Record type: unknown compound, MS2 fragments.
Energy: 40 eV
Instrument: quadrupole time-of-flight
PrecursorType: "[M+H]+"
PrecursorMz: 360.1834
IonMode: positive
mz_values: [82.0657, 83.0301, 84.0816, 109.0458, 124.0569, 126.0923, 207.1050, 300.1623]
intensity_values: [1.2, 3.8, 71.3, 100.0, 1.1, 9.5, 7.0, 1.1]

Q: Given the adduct [M+H]+, what is the neutral mass? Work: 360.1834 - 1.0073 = 359.1761 Da.
Accurate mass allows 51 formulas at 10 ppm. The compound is C18H22FN5O2 (+1.0 ppm, 10 rings plus double bonds).
Explaining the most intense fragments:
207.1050 C10H12FN4+, loss of C8H11NO2
126.0923 C7H12NO+, loss of C11H11FN4O
109.0458 C7H6F+, loss of C11H17N5O2; fluorobenzyl
84.0816 C5H10N+, loss of C13H13FN4O2
With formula C18H22FN5O2, the structure that explains the spectrum is CC(=O)N1CCC(C)(C(=O)Nc2nnn(Cc3ccccc3F)c2C)C1.
